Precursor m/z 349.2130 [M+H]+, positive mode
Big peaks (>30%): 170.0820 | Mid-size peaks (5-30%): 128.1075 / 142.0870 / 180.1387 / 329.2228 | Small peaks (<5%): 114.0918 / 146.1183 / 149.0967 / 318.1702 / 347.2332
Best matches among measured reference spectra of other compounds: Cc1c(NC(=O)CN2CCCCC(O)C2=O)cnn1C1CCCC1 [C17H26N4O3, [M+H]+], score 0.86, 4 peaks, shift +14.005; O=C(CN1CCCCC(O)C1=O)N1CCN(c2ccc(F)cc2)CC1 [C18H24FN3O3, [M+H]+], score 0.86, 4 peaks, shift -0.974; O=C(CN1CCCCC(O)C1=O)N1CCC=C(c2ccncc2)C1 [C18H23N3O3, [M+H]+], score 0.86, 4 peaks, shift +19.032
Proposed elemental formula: C19H28N2O4
Annotate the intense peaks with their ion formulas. 180.1387 C11H18NO+; 170.0820 C8H12NO3+; 142.0870 C7H12NO2+; 128.1075 C7H14NO+; 114.0918 C6H12NO+
Structural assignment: CC(C)Oc1cccc(CN(C)C(=O)CN2CCCCC(O)C2=O)c1
Compound: 2-(3-hydroxy-2-oxoazepan-1-yl)-N-methyl-N-{[3-(propan-2-yloxy)phenyl]methyl}acetamide
MS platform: Bruker timsTOF Pro 2
CE: 20 eV
CCS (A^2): 184.8
